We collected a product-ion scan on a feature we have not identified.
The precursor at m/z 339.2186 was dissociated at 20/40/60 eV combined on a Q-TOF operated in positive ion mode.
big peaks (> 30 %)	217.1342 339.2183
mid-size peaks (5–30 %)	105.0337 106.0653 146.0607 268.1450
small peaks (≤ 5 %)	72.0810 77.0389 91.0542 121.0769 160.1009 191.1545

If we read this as [M+H]+, the neutral should be 339.2186 - 1.0073 = 338.2113 Da.
25 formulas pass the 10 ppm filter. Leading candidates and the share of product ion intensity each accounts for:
C12H28ClFN8 +1.1 ppm, 84%
C17H27FN4O2 -1.4 ppm, 94%
C20H26N4O +2.0 ppm, 94%
C18H31N2O2P -2.9 ppm, 94%
C17H30N4OS -8.0 ppm, 91%
Tie-break: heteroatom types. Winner C20H26N4O (+2.0 ppm, RDBE 10); runner-up C17H27FN4O2 needs more element kinds.
Fragment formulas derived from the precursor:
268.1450 C16H18N3O+, loss of C4H9N
217.1342 C13H17N2O+, loss of C7H10N2
160.1009 C10H12N2+, loss of C10H15N2O
146.0607 C9H8NO+, loss of C11H19N3
121.0769 C7H9N2+, loss of C13H18N2O
106.0653 C7H8N+, loss of C13H19N3O
105.0337 C7H5O+, loss of C13H22N4; benzoyl
Portions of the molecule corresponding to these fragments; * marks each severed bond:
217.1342 *C(=O)c1ccc(N2CCN(CC)CC2)cc1
160.1009 *c1ccc(N2CCN(*)CC2)cc1
146.0607 *c1ccc(C(=O)NC(*)C)cc1
121.0769 *NC(C)c1ccncc1
Pretty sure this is CCN1CCN(c2ccc(C(=O)NC(C)c3ccncc3)cc2)CC1 - formula checks out as C20H26N4O.
